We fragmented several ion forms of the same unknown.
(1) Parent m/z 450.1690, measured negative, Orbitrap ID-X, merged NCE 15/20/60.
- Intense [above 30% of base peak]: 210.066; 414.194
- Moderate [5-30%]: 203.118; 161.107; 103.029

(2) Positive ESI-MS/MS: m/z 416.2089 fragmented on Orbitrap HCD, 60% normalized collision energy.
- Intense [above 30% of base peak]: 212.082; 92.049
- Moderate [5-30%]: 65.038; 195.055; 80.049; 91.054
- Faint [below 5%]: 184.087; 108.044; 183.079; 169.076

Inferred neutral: 415.1996 from 450.1690 as [M+Cl]-; 415.2016 from 416.2089 as [M+H]+
Proposed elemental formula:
C24H25N5O2
For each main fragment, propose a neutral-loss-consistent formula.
from the [M+Cl]- precursor, 210.066 C12H8N3O-; 161.107 C10H13N2-; 103.029 C6H3N2-
Structural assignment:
c1c(NC(=O)c2cccnc2NCc2ccncc2)ccc2c1N(C(C)=O)CC2(C)C
